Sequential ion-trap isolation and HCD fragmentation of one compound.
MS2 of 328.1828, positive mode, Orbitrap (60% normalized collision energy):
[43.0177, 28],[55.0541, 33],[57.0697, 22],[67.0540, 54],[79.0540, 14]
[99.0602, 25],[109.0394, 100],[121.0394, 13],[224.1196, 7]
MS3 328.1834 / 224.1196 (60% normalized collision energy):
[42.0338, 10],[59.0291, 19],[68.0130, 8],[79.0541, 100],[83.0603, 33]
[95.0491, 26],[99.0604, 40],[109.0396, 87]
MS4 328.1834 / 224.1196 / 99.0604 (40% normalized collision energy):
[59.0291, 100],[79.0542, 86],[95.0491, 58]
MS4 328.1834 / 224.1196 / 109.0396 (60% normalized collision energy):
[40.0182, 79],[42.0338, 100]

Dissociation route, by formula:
C16H24F2N3O2+, minus C5H9FO gives C11H15FN3O+, minus C5H7N3O gives C6H8F+
C16H24F2N3O2+, minus C5H9FO gives C11H15FN3O+, minus C6H10FN gives C5H5N2O+
{"adduct": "[M+H]+", "formula": "C16H23F2N3O2", "smiles": "Cc1c(C(=O)NC2CCC(F)(F)CC2)cnn1C1CCOCC1"}
